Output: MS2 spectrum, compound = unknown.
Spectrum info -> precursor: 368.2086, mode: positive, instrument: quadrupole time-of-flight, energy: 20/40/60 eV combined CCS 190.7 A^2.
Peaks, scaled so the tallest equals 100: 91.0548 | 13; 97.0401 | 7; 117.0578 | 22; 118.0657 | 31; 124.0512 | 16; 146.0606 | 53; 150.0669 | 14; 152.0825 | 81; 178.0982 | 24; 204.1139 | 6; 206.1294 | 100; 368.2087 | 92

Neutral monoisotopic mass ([M+H]+): 368.2086 - 1.0073 = 367.2013 Da
Searched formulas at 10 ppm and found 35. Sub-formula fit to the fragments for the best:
C20H25N5O2 +1.4 ppm, 100%
C17H26FN5O3 -1.8 ppm, 100%
C15H26ClN9 +3.7 ppm, 100%
C18H24F3N5 +8.0 ppm, 100%
C15H23F2N9 -8.5 ppm, 100%
Spectrum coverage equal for C20H25N5O2 and C15H26ClN9. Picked C20H25N5O2, +1.4 ppm, RDBE 11.
What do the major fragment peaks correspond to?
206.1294 C11H16N3O+, loss of C9H10N2O
178.0982 C9H12N3O+, loss of C11H14N2O
152.0825 C7H10N3O+, loss of C13H16N2O
150.0669 C7H8N3O+, loss of C13H18N2O
146.0606 C9H8NO+, loss of C11H18N4O
124.0512 C5H6N3O+, loss of C15H20N2O
118.0657 C8H8N+, loss of C12H18N4O2
117.0578 C8H7N+, loss of C12H19N4O2
97.0401 C4H5N2O+, loss of C16H21N3O
The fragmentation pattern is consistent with CCn1ccnc(N2CCC(NC(=O)c3cccnc3C3CC3)CC2)c1=O, formula C20H25N5O2.
